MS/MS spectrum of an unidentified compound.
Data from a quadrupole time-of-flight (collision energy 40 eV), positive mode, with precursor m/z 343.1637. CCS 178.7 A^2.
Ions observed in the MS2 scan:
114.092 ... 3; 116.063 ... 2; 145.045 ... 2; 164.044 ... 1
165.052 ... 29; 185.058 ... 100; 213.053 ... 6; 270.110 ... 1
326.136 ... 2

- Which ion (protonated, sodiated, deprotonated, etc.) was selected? [M+H]+
- Give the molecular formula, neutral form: C17H21F3N2O2
- Assigned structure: C1CCOC(CN)CN1C(=O)C1(c2ccc(C(F)(F)F)cc2)CC1
